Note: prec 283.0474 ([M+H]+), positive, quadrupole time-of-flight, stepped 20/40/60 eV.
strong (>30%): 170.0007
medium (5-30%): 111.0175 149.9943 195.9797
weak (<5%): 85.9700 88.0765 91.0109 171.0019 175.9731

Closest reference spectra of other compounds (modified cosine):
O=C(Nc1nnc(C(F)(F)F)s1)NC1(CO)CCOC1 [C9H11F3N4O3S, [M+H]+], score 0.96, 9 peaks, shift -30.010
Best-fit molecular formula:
C8H9F3N4O2S
Assign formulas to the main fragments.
195.9797 C4HF3N3OS+; 88.0765 C4H10NO+
Count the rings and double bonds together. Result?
5
Substructures:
alcohol, urea, trifluoromethyl
SMILES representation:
O=C(Nc1nnc(C(F)(F)F)s1)NC1CC(O)C1
